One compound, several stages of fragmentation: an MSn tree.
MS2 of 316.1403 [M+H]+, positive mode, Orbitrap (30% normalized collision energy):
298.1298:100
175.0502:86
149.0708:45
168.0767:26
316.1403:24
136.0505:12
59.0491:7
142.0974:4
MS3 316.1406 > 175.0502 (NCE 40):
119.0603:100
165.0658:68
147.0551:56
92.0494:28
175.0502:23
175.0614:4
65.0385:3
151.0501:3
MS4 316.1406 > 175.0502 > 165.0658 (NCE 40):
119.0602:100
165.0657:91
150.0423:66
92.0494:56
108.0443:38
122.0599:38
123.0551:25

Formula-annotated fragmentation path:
C15H18N5O3+ -(C6H11N3O)-> C9H7N2O2+
What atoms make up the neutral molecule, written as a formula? C15H17N5O3
SMILES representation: COCCn1ccc(NC(=O)c2ccc3c(c2)[nH]c(=O)n3C)n1
State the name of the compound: N-[1-(2-methoxyethyl)-1H-pyrazol-3-yl]-1-methyl-2-oxo-2,3-dihydro-1H-1,3-benzodiazole-5-carboxamide
